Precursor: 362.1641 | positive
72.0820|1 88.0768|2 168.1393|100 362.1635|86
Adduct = [M+H]+
Neutral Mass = 361.1557
Candidate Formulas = C12H23F4N5OS (+2.4 ppm), C19H24ClN3O2 (+3.1 ppm), C12H20F5N5O2 (+8.6 ppm), C12H29FN3O4PS (-8.9 ppm); 68 CHNOPSFCl formulas within 10 ppm
Formula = C19H24ClN3O2
Smiles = N#Cc1ccc(NC(=O)CCN2CCOCC(C3CCC3)C2)cc1Cl
Instrument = Bruker timsTOF Pro 2
Collision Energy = 20 eV
Ccs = 195.6
